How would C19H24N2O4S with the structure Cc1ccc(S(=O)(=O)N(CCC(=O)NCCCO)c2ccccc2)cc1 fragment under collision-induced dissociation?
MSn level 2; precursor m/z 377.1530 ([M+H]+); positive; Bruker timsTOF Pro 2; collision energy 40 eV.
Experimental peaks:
[73.053, 19](C3H7NO+) [91.055, 4](C7H7+) [93.057, 2](C6H7N+) [99.069, 4](C5H9NO+) [105.058, 2](C7H7N+) [105.071, 2](C8H9+) [106.066, 100](C7H8N+) [117.079, 19](C5H11NO2+) [118.066, 2](C8H8N+) [119.074, 10](C8H9N+) [147.069, 3](C9H9NO+) [155.017, 4](C7H7O2S+) [222.137, 19](C12H18N2O2+)
